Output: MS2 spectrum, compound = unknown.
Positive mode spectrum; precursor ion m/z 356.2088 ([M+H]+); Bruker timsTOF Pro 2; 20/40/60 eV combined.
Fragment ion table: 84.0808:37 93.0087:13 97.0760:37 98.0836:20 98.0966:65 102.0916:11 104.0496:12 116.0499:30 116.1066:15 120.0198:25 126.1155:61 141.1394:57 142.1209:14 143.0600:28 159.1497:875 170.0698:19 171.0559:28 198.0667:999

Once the [M+H]+ adduct is accounted for, M = 356.2088 - 1.0073 = 355.2015 Da.
Considering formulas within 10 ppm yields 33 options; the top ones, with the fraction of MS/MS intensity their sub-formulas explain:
C10H27FN9O2P +1.7 ppm, 94%
C19H25N5O2 +2.0 ppm, 97%
C14H26ClN9 +4.4 ppm, 60%
Record: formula C19H25N5O2; mass accuracy +2.0 ppm; RDBE 10; chosen by fragment support.
Main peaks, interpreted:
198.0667 C11H8N3O+, loss of C8H18N2O
159.1497 C8H19N2O+, loss of C11H7N3O
141.1394 C8H17N2+, loss of C11H9N3O2
126.1155 C7H14N2+, loss of C12H12N3O2
98.0966 C6H12N+, loss of C13H14N4O2
Product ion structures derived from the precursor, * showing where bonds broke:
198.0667 *C(=O)Nc1cnc(-c2ccccc2)nc1
159.1497 *N1CCN(CC(C)O)CC1C
141.1394 *C(C)CN1CCN(*)C(C)C1
In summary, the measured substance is N1(CC(C)O)CCN(C(=O)Nc2cnc(-c3ccccc3)nc2)C(C)C1, of composition C19H25N5O2.
